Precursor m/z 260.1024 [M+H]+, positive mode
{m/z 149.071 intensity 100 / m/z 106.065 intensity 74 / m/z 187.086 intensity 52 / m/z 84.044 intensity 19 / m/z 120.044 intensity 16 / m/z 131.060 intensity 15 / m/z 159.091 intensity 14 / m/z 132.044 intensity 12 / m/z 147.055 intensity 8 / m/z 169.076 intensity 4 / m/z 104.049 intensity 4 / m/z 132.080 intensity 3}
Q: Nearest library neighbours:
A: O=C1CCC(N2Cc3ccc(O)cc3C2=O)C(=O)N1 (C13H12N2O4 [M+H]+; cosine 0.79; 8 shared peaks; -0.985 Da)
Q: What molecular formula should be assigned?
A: C13H13N3O3
Q: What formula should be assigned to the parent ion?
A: C13H14N3O3+
Q: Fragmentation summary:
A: 187.086 C11H11N2O+; 149.071 C8H9N2O+; 120.044 C7H6NO+; 106.065 C7H8N+; 84.044 C4H6NO+
Q: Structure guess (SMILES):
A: Nc1ccc2c(c1)C(=O)N(C1CCC(=O)NC1=O)C2
Q: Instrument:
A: Orbitrap ID-X
Q: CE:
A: 60% (normalized)
